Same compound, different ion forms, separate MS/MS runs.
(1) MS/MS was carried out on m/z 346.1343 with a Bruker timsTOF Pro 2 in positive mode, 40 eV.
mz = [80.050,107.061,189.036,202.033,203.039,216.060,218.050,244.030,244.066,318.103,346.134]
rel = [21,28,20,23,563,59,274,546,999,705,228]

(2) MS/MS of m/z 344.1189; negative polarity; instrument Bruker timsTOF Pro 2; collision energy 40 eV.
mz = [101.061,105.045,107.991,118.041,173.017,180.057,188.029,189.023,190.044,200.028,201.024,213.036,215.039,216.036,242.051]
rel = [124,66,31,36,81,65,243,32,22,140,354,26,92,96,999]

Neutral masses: 345.1270 from 346.1343 as [M+H]+; 345.1262 from 344.1189 as [M-H]-.
Elemental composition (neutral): C16H19N5O2S
For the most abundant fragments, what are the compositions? from the [M+H]+ precursor, 318.103 C14H16N5O2S+; 244.066 C11H10N5S+; 218.050 C9H8N5S+; 203.039 C9H7N4S+
What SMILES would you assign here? n1nc2ccc(NC(C)C(C)C(=O)OCC)nn2c1-c1ccsc1
Molecule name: ethyl 2-methyl-3-{[3-(thiophen-3-yl)-[1,2,4]triazolo[4,3-b]pyridazin-6-yl]amino}butanoate
